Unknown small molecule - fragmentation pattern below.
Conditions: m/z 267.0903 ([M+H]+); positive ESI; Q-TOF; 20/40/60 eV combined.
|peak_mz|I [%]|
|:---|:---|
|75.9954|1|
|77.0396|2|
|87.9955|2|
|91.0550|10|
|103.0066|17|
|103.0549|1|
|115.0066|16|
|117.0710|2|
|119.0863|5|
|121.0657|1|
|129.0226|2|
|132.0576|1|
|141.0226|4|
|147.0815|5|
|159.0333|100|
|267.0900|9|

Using [M+H]+, the arithmetic 267.0903 - 1.0073 gives 266.0830 Da for M.
10 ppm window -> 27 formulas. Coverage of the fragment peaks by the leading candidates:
C8H12F2N4O4 +1.4 ppm, 100%
C11H14N4O2S -2.7 ppm, 100%
C13H15ClN2O2 +3.1 ppm, 100%
C14H10N4O2 +10.0 ppm, 100%
Fragments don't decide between C13H15ClN2O2 and C14H10N4O2 here. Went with C13H15ClN2O2 (+3.1 ppm, RDBE 7).
What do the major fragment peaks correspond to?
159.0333 C6H8ClN2O+, loss of C7H8O
147.0815 C10H11O+, loss of C3H5ClN2O
141.0226 C6H6ClN2+, loss of C7H10O2
119.0863 C9H11+, loss of C4H5ClN2O2
115.0066 C4H4ClN2+, loss of C9H12O2
103.0066 C3H4ClN2+, loss of C10H12O2
91.0550 C7H7+, loss of C6H9ClN2O2
The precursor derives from 1-(4-chloro-1H-pyrazol-1-yl)-3-(3-methylphenoxy)propan-2-ol (C13H15ClN2O2), SMILES Cc1cccc(OCC(O)Cn2cc(Cl)cn2)c1.
